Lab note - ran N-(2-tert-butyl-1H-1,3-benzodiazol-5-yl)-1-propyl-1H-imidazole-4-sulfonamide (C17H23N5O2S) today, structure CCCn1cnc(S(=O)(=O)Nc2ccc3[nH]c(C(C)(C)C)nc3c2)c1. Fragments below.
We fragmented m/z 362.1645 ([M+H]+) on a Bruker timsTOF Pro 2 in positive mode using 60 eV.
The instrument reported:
133.064, 6 / 147.092, 6 / 159.080, 8 / 173.095, 7 / 174.103, 100 / 188.119, 4 / 189.127, 24
CCS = 199.1
